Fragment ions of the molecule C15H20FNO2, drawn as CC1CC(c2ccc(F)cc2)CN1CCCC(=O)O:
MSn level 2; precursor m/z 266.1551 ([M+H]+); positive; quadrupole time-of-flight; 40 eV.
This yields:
**intense** 135.0608 [C9H8F+] / 112.0761 [C6H10NO+] / 109.0452 [C7H6F+] / 87.0445 [C4H7O2+]
**moderate** 206.0978 [C12H13FNO+] / 163.0922 [C11H12F+] / 148.0685 [C10H9F+] / 138.0715 [C8H9FN+] / 130.0869 [C6H12NO2+] / 123.0609 [C8H8F+] / 118.0653 [C8H8N+] / 115.0546 [C9H7+] / 98.0605 [C5H8NO+] / 84.0812 [C5H10N+] / 70.0660 [C4H8N+] / 69.0341 [C4H5O+]
